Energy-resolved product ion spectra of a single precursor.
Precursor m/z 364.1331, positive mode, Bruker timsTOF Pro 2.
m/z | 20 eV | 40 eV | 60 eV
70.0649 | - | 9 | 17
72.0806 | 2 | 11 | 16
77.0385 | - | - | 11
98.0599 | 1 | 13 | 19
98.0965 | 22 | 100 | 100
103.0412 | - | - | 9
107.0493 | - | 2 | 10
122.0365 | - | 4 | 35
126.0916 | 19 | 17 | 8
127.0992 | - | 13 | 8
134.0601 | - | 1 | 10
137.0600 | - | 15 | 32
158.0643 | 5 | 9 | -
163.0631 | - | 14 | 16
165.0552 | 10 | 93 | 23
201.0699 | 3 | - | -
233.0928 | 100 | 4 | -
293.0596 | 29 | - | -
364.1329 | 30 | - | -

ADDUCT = [M+H]+
FORMULA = C17H21N3O4S
SMILES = COc1cc(OC)cc(-c2nnc(SC(C)C(=O)N3CCCC3)o2)c1
